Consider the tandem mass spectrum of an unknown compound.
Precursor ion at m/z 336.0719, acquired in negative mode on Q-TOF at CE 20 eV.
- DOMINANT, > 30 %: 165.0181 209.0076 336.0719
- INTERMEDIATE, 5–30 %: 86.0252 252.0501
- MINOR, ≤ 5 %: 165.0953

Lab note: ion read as [M-H]-, so M = 336.0719 + 1.0073 = 337.0792 Da.
Taking C16H16FNO4S from the 84 candidates at 10 ppm (+2.3 ppm error, RDBE 9).
Fragment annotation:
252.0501 C12H11FNO2S-, loss of C4H4O2
165.0181 C9H6FS-, loss of C7H9NO4
86.0252 C3H4NO2-, loss of C13H11FO2S
Fragmentation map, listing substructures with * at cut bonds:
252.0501 *OCCN(*)C(=O)c1sc2ccc(F)cc2c1C
165.0181 *c1sc2ccc(F)cc2c1C
It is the C16H16FNO4S compound drawn as Cc1c(C(=O)N2CCOC(CC(=O)O)C2)sc2ccc(F)cc12.
